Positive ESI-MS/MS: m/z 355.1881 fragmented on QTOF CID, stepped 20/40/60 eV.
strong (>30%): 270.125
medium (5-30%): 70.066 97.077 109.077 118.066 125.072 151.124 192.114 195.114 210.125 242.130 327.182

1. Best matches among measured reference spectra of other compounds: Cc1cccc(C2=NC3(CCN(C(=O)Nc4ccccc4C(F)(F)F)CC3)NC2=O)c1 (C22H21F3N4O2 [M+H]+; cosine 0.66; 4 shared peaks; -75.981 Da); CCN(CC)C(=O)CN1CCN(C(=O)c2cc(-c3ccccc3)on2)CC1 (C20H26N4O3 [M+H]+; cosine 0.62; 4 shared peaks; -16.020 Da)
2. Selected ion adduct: [M+H]+
3. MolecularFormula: C18H22N6O2
4. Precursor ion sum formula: C18H23N6O2+
5. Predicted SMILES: Cc1ccc(-c2nnn(CC(=O)N3CCCC3C(=O)NC3CC3)n2)cc1
